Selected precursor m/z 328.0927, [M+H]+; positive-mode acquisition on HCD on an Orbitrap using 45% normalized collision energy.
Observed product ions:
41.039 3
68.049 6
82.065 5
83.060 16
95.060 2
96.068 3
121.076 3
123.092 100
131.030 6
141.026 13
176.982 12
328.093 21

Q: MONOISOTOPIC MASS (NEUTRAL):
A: 327.0853
Q: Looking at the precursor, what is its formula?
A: C14H16F2N3O2S+
Q: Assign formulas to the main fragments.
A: 176.982 C6H3F2O2S+; 123.092 C7H11N2+; 83.060 C4H7N2+
Q: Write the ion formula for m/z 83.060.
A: C4H7N2+
Q: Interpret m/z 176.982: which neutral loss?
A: C8H13N3
Q: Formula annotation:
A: C14H15F2N3O2S
Q: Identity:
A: 1-{[1-(3,5-difluorobenzenesulfonyl)azetidin-3-yl]methyl}-2-methyl-1H-imidazole
Q: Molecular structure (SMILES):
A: c1(S(=O)(=O)N2CC(Cn3ccnc3C)C2)cc(F)cc(F)c1
